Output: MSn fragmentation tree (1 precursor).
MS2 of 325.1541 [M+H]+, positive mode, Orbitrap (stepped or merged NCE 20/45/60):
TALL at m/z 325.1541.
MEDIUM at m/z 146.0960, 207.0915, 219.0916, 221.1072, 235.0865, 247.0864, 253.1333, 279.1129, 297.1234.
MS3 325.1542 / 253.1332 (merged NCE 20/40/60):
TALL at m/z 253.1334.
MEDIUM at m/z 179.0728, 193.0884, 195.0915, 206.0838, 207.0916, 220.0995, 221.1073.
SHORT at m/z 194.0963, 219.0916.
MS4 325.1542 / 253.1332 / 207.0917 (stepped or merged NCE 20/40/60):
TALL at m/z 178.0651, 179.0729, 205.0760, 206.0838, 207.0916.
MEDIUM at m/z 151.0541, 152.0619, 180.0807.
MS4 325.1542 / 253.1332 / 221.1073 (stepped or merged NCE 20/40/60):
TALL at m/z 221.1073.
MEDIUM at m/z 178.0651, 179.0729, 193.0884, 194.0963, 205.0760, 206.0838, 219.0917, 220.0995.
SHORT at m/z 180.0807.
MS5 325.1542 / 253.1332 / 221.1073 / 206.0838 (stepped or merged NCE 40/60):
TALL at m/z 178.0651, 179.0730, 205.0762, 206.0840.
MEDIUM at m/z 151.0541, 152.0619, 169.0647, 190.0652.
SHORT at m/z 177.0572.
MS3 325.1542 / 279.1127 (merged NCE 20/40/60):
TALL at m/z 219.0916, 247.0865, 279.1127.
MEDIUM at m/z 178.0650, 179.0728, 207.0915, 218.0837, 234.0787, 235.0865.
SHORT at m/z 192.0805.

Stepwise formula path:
C19H21N2O3+, minus C3H4O2 gives C16H17N2O+, minus C2H6O gives C14H11N2+
C19H21N2O3+, minus C3H4O2 gives C16H17N2O+, minus CH4O gives C15H13N2+, minus CH3 gives C14H10N2+
C19H21N2O3+, minus C2H6O gives C17H15N2O2+
1. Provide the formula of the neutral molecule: C19H20N2O3
2. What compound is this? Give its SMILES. CCOC(=O)c1cnc2c(ccc3ccccc32)c1NCCOC
